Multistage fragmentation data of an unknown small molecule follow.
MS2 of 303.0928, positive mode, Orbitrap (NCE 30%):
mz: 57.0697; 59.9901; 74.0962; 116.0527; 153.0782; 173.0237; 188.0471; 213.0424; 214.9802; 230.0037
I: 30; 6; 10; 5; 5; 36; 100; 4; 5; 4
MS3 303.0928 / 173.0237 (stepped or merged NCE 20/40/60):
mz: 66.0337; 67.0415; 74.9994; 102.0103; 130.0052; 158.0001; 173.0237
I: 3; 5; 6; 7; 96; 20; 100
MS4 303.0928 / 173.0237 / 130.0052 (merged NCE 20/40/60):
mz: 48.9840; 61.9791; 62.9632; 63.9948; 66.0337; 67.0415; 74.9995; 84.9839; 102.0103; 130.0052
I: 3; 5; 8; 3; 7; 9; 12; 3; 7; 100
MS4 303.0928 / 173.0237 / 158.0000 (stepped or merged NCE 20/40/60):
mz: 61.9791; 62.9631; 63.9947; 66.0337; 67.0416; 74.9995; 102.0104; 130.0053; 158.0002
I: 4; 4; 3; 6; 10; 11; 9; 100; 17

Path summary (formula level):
C13H20ClN2O2S+, minus C6H12NS gives C7H8ClNO2+, minus C2H3O gives C5H5ClNO+
C13H20ClN2O2S+, minus C6H12NS gives C7H8ClNO2+, minus CH3 gives C6H5ClNO2+
1. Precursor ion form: [M+H]+
2. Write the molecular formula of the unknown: C13H19ClN2O2S
3. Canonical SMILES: COc1cc(NC(=S)NCC(C)C)c(OC)cc1Cl
